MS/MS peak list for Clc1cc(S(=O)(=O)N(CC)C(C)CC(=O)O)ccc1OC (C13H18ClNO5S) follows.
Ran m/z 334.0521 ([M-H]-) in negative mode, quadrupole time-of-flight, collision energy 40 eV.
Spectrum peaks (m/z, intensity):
strong (>30%): 154.006 169.030 189.949 217.968 232.992 248.015
medium (5-30%): 105.998 125.986 126.995 141.983
CCS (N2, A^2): 172.0
